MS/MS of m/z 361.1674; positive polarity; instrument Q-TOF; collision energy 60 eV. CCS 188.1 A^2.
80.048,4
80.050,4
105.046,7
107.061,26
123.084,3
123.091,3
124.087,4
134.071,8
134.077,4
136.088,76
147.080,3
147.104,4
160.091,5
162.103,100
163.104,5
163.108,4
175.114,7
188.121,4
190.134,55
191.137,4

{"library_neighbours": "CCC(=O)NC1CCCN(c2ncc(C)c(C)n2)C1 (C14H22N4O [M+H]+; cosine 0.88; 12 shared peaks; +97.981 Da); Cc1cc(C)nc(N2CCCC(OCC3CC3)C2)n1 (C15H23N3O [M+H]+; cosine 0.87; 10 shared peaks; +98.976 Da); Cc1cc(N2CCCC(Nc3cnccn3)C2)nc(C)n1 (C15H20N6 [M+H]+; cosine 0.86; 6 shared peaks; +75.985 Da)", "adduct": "[M+Na]+", "candidate_formulas": "C17H32Cl2O2 (+0.7 ppm), C16H26N4O2S (+1.6 ppm), C23H27Cl (-5.8 ppm), C9H23FN10OS (+6.1 ppm), C17H27N2O3P (+6.7 ppm); 36 CHNOPSFCl formulas within 10 ppm", "formula": "C16H26N4O2S", "precursor_ion": "C16H26N4NaO2S+", "smiles": "c1(C)cnc(N2CCCC(S(=O)(=O)NC3CCCC3)C2)nc1C"}
